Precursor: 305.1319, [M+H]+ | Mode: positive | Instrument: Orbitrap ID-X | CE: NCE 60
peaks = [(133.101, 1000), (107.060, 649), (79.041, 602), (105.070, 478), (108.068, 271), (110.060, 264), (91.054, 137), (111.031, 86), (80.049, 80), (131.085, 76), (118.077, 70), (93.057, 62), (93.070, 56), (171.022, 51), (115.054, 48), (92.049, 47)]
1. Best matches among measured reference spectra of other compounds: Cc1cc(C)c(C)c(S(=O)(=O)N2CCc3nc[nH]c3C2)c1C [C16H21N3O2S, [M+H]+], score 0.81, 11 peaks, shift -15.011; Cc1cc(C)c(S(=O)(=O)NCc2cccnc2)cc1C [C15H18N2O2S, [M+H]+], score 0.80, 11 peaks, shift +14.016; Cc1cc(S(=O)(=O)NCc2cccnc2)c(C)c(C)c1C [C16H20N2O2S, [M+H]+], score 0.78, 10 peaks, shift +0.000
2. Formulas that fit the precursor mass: C7H22FN6O2PS (-0.1 ppm), C16H20N2O2S (+0.2 ppm), C15H22ClFO3 (+1.6 ppm), C12H23ClF2O4 (-2.2 ppm); 21 CHNOPSFCl formulas within 5 ppm
3. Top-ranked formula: C16H20N2O2S
4. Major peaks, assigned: 133.101 C10H13+, 108.068 C6H8N2+, 107.060 C6H7N2+, 80.049 C5H6N+, 79.041 C5H5N+
5. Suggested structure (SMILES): Cc1cc(C)c(C)c(S(=O)(=O)NCc2ccccn2)c1C
